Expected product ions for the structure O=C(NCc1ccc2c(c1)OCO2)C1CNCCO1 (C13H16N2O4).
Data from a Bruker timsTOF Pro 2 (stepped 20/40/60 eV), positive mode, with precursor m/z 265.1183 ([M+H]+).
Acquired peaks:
low abundance: 79.054 [C6H7+] 265.119 [C13H17N2O4+]
less abundant: 77.039 [C6H5+] 105.034 [C7H5O+]
abundant: 135.045 [C8H7O2+]
